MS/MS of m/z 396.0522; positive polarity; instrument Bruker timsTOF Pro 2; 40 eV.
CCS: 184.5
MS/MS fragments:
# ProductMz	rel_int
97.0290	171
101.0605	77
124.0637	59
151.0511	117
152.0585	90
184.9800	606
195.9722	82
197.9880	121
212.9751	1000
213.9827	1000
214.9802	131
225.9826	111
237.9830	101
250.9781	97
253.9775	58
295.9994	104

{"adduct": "[M+H]+", "fragments": "295.9994 C12H8Cl2N3O2+, 225.9826 C10H6Cl2NO+, 213.9827 C9H6Cl2NO+, 197.9880 C9H6Cl2N+, 151.0511 C7H7N2O2+", "formula": "C17H15Cl2N3O4", "groups": "methoxy, benzene ring, pyridine, aryl chloride", "name": "7,8-dichloro-3-{[5-(3-methoxyoxolan-3-yl)-1,3,4-oxadiazol-2-yl]methoxy}quinoline", "smiles": "COC1(c2nnc(COc3cnc4c(Cl)c(Cl)ccc4c3)o2)CCOC1"}
